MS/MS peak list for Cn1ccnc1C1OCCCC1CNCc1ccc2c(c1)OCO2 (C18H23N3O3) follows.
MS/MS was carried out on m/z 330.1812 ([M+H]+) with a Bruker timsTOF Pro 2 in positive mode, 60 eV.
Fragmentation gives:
77.039: 25
79.055: 7
105.034: 14
107.061: 2
135.045: 100
